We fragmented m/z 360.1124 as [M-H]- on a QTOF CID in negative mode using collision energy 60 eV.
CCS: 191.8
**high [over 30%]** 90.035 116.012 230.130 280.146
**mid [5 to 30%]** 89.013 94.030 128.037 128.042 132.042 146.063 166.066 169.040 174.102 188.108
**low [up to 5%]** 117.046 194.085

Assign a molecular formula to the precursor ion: C18H19ClN3O3-
Fragment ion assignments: 280.146 C17H18N3O-, 146.063 C9H8NO-, 117.046 C7H5N2-, 94.030 C5H4NO-, 90.035 C6H4N-, 89.013 C5HN2-
Candidate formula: C18H20ClN3O3
RDB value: 10
What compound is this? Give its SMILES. n1c(C2CCCCC2)c(C(=O)Nc2ccc(Cl)c(C(=O)O)c2)cn1C
